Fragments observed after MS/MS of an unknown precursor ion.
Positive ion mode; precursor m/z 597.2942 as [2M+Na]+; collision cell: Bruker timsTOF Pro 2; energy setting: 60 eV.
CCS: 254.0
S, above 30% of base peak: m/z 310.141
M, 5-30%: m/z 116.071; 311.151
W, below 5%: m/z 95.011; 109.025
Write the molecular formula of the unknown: C17H21NO3. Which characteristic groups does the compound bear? amide; methoxy; benzene ring; furan. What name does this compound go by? N-(5-tert-butyl-2-methoxyphenyl)-5-methylfuran-2-carboxamide. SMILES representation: COc1ccc(C(C)(C)C)cc1NC(=O)c1ccc(C)o1.
